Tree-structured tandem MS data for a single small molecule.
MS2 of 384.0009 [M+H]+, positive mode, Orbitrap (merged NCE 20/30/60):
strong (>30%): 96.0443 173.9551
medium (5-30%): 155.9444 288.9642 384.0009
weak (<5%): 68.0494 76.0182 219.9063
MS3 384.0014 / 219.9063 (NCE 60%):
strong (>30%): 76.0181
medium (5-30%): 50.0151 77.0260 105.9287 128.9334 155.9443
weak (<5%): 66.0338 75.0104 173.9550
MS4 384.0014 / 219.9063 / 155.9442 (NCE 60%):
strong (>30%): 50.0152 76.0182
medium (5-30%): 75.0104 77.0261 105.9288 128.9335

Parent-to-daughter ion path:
C14H15BrN3O3S+, minus C9H12N2O gives C5H3BrNO2S+, minus O2S gives C5H3BrN+
{"formula": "C14H14BrN3O3S", "smiles": "O=S(=O)(c1cncc(Br)c1)N1CCC(Oc2ccncc2)C1"}
